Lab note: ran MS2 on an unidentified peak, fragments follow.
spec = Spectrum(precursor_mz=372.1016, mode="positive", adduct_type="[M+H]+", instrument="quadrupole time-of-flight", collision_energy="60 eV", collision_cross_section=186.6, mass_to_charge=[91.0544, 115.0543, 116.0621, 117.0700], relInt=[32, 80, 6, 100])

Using [M+H]+, the arithmetic 372.1016 - 1.0073 gives 371.0943 Da for M.
formula_candidates=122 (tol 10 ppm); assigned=C18H17N3O4S; error=+0.9 ppm; rdbe=12
Going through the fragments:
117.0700 C9H9+, loss of C9H9N3O4S
116.0621 C9H8+, loss of C9H10N3O4S
115.0543 C9H7+, loss of C9H11N3O4S
91.0544 C7H7+, loss of C11H11N3O4S; benzyl/tropylium
Product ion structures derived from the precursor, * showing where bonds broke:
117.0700 *C1Cc2ccccc2C1
116.0621 *C1Cc2ccccc2C1
115.0543 *C1Cc2ccccc2C1
The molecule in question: N-(2,3-dihydro-1H-inden-2-yl)-N-methyl-2,4-dioxo-1,2,3,4-tetrahydroquinazoline-6-sulfonamide (C18H17N3O4S), SMILES C1c2ccccc2CC1N(C)S(=O)(=O)c1ccc2[nH]c(=O)[nH]c(=O)c2c1.
